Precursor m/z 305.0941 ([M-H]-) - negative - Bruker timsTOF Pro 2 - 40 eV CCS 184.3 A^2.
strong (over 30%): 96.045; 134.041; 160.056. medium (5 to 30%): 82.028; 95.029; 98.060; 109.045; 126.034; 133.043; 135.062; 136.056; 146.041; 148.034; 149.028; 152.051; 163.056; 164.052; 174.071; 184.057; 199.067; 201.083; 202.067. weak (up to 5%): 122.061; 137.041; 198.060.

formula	C15H15FN2O4
smiles	Cc1nc(C)c(C(=O)N(CC(=O)O)Cc2ccc(F)cc2)o1
name	2-[1-(2,4-dimethyl-1,3-oxazol-5-yl)-N-[(4-fluorophenyl)methyl]formamido]acetic acid
